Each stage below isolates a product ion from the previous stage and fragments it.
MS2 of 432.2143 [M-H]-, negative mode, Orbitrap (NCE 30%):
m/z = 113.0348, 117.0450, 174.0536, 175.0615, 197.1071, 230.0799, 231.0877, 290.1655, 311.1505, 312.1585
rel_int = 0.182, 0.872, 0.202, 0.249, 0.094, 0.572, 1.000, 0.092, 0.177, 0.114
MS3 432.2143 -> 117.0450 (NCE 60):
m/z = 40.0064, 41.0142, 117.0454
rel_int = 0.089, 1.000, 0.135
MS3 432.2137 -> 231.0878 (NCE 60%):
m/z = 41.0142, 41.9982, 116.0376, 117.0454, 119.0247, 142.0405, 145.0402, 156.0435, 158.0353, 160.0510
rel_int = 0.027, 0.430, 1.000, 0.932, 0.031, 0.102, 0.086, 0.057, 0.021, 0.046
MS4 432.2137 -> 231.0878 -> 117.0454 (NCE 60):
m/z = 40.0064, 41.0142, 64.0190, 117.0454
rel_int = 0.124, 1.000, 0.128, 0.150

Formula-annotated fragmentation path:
C23H26N7O2- -(C16H21N5O2)-> C7H5N2-
{"formula": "C23H27N7O2", "name": "4-[5-(1-anilinocyclohexyl)tetrazol-1-yl]-N'-propanoylbenzohydrazide", "smiles": "CCC(=O)NNC(=O)c1ccc(-n2nnnc2C2(Nc3ccccc3)CCCCC2)cc1"}
